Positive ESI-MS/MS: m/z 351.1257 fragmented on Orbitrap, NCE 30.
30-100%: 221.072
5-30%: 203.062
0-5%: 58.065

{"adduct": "[M+H]+", "formula": "C19H15FN4O2", "smiles": "c12cc(NC(=O)c3cc(C)n(-c4ccc(F)cc4)n3)ccc1CNC2=O"}
